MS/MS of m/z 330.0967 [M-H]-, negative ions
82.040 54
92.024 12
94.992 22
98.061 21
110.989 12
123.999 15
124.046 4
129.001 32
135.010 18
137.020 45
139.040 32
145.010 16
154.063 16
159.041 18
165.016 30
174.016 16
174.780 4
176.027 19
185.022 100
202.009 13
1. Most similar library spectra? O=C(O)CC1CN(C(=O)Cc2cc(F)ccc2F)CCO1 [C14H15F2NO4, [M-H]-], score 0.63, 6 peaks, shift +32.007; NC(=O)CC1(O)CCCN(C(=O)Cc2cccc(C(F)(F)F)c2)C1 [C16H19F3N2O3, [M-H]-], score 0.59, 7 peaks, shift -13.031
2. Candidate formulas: C16H12F3N5 (-1.5 ppm), C15H16F3NO4 (+2.5 ppm), C12H24Cl2FN3S (-3.7 ppm), C15H20Cl2FN3 (+6.5 ppm), C11H18F4N3O2P (-10.0 ppm); 66 CHNOPSFCl formulas within 10 ppm
3. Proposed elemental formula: C15H16F3NO4
4. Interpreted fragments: 185.022 C9H4F3O-; 165.016 C9H3F2O-; 159.041 C8H6F3-; 154.063 C8H10O3-; 139.040 C7H7O3-; 137.020 C8H3F2-; 98.061 C5H8NO-
5. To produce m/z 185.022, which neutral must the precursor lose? C6H11NO3
6. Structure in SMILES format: O=C(O)CC1CN(C(=O)Cc2ccccc2C(F)(F)F)CCO1
7. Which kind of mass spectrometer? Bruker timsTOF Pro 2
8. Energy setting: 60 eV
9. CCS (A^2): 182.2
